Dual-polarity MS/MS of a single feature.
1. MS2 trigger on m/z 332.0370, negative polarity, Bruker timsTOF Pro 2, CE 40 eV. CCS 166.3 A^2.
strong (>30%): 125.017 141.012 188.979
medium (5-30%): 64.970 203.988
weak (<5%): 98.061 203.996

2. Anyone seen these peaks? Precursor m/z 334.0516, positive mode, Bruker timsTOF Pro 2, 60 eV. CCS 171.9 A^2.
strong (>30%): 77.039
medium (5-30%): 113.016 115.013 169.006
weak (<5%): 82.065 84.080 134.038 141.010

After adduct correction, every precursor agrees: 333.0443 from 332.0370 as [M-H]-; 333.0443 from 334.0516 as [M+H]+.
Formula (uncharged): C13H16ClNO5S
Main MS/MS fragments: from the [M-H]- precursor, 203.988 C7H7ClNO2S-, 188.979 C7H6ClO2S-, 141.012 C7H6ClO-, 125.017 C7H6Cl-, 64.970 HO2S-
Assigned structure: Cc1c(Cl)cc(S(=O)(=O)N2CCCC(O)C2)cc1C(=O)O
Give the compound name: 3-chloro-5-{[(3R)-3-hydroxypiperidin-1-yl]sulfonyl}-2-methylbenzoic acid
